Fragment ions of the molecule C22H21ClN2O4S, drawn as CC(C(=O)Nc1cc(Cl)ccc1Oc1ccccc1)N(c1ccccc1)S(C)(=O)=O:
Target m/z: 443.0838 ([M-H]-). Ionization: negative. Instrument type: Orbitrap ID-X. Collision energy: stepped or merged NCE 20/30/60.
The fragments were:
<pre>
60.9747 [7]
63.9619 [17]
78.9854 [26]
93.0011 [6]
160.0765 [4]
170.0275 [11]
218.0374 [100]
224.0387 [60]
319.1026 [4]
349.0435 [8]
363.0921 [4]
365.1079 [20]
443.0869 [5]
</pre>
